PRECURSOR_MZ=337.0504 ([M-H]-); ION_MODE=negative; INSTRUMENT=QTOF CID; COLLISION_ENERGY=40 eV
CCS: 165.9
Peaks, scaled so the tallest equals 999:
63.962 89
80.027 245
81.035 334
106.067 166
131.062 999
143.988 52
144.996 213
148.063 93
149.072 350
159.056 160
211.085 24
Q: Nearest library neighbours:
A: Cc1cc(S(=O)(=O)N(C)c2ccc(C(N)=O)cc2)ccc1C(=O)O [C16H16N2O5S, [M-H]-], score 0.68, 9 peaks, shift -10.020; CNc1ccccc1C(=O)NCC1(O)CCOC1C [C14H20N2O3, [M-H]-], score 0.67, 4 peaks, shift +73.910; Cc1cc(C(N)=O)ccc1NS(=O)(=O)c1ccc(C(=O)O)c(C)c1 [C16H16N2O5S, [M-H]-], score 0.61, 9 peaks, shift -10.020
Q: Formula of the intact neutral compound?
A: C14H14N2O6S
Q: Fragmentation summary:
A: 149.072 C8H9N2O-, 144.996 C5H5O3S-, 143.988 C5H4O3S-, 131.062 C8H7N2-, 106.067 C7H8N-, 81.035 C5H5O-, 80.027 C5H4O-, 63.962 O2S-
Q: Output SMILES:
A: Cc1cccc(C(N)=O)c1NS(=O)(=O)c1cc(C(=O)O)oc1C
